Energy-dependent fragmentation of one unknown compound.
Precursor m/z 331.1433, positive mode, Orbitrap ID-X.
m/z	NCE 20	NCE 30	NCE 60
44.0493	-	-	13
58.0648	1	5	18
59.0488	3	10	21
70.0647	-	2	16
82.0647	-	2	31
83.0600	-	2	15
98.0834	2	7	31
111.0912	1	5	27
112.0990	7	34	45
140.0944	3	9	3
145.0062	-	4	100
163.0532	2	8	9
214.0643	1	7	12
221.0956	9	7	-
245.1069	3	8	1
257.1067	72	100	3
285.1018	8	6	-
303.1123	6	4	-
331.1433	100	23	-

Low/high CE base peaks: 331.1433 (C13H23N4O4S+) / 145.0062 (C4H5N2O2S+).
ADDUCT: [M+H]+
FRAGMENTS: 257.1067 C10H17N4O2S+, 214.0643 C8H12N3O2S+, 145.0062 C4H5N2O2S+, 112.0990 C6H12N2+, 111.0912 C6H11N2+, 98.0834 C5H10N2+, 83.0600 C4H7N2+, 82.0647 C5H8N+
FORMULA: C13H22N4O4S
SMILES: CCOCC(=O)N1CCCN(S(=O)(=O)c2cnn(C)c2)CC1
